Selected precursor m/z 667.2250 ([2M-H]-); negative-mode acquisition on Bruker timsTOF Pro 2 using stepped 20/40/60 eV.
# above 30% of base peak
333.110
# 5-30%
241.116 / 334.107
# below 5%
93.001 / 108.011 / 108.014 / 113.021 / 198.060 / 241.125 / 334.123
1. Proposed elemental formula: C14H20F2N2O3S
2. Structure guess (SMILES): CCS(=O)(=O)NCC(=O)NC(c1ccc(F)c(F)c1)C(C)C
3. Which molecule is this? N-[1-(3,4-difluorophenyl)-2-methylpropyl]-2-ethanesulfonamidoacetamide
